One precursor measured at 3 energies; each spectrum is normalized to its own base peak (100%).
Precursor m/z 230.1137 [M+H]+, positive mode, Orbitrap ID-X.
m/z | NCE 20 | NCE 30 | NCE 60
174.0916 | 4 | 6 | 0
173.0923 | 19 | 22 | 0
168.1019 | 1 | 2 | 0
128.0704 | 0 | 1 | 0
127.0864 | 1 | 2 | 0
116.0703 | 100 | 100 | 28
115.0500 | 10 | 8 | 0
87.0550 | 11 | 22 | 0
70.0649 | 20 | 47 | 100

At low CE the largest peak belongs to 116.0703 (C5H10NO2+); by high CE, 70.0649 (C4H8N+) is largest.
fragments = 173.0923 C7H13N2O3+, 116.0703 C5H10NO2+, 115.0500 C4H7N2O2+, 87.0550 C3H7N2O+, 70.0649 C4H8N+
formula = C9H15N3O4
class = Amino acids, peptides, and analogues
smiles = NCC(=O)NCC(=O)N1CCCC1C(=O)O
name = H-Gly-Gly-Pro-OH
